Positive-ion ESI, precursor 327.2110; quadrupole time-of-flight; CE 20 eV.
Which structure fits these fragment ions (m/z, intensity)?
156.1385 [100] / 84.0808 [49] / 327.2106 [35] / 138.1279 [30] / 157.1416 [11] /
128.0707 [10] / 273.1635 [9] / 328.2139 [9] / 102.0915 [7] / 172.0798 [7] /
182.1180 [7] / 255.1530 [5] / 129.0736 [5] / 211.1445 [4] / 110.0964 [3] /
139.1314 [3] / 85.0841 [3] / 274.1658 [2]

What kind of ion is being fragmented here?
[M+H]+
Suggest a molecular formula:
C17H30N2O2S
Enter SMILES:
CCSC1CCC(NC(=O)N2CCC(OCC3CC3)CC2)C1
